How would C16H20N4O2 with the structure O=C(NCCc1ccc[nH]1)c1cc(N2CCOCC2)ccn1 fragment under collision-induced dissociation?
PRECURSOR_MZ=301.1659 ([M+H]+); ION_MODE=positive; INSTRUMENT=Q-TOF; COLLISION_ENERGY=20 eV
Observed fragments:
208.109 <999>,
301.166 <874>,
94.066 <212>,
220.108 <132>,
283.156 <109>,
163.087 <37>,
191.081 <20>
